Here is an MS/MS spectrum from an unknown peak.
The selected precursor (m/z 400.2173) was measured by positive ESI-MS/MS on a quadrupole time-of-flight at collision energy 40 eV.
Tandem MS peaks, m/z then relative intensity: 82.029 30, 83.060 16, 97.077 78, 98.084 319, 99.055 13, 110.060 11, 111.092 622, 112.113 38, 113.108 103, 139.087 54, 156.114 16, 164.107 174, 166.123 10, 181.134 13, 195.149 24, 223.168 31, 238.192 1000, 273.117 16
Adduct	[M+H]+
Formula	C21H29N5OS
Smiles	O=C(CN1CCN(Cc2nnc(-c3ccccc3)s2)CC1)NC1CCCCC1
